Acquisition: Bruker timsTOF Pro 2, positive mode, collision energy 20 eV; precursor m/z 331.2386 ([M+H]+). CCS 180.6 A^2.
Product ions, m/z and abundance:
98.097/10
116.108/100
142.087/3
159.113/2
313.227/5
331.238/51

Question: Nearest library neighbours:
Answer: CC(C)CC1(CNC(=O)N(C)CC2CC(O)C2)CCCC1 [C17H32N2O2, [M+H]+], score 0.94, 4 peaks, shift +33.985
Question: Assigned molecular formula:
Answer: C20H30N2O2
Question: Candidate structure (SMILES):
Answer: Cc1cccc(C2(CNC(=O)N(C)CC3CC(O)C3)CCCC2)c1
Question: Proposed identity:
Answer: 3-[(3-hydroxycyclobutyl)methyl]-3-methyl-1-{[1-(3-methylphenyl)cyclopentyl]methyl}urea
